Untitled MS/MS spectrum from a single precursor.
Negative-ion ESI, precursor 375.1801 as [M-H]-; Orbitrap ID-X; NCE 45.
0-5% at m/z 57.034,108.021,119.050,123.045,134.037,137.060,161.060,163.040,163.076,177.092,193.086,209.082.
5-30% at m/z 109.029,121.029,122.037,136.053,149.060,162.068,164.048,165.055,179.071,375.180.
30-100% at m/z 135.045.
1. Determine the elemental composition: C21H28O6
2. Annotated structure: OC(CCc1ccc(O)c(OC)c1)CC(O)CCc1ccc(O)c(OC)c1
3. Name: 1,7-bis(4-hydroxy-3-methoxyphenyl)heptane-3,5-diol
